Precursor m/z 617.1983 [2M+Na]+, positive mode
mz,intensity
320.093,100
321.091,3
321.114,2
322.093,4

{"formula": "C14H19NO4S", "fragments": "320.093 C14H19NNaO4S+", "instrument": "Bruker timsTOF Pro 2", "collision_energy": "20 eV", "ccs": "244.8"}
